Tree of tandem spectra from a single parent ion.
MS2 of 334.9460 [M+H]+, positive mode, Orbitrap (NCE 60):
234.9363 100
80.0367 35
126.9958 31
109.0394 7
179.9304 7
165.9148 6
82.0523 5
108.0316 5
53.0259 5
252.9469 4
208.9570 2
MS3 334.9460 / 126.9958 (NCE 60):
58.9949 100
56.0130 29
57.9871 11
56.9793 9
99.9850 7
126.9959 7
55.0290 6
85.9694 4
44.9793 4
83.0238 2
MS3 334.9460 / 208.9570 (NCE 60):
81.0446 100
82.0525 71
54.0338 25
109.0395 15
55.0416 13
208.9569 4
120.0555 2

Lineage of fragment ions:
C8H8IN4OS+, minus C4H5IN2 gives C4H3N2OS+
C8H8IN4OS+, minus C4H2N2OS gives C4H6IN2+
1. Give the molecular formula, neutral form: C8H7IN4OS
2. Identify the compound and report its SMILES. Cn1ncc(I)c1C(=O)Nc1nccs1
